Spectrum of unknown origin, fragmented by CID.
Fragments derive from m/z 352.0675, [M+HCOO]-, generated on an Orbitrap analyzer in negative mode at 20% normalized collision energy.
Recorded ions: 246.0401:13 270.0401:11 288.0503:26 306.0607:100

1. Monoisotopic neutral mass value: 307.0692
2. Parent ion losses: CH2O2 (formic acid from the adduct) to 306.0607
3. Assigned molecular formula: C14H13NO7
4. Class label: Quinolines and derivatives / Benzoquinolines
5. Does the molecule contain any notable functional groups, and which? lactam, phenol, alcohol, benzene ring
6. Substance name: Narciclasine
7. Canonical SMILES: O=C1NC2C(=CC(O)C(O)C2O)c2cc3c(c(O)c21)OCO3
8. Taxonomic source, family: Amaryllidaceae
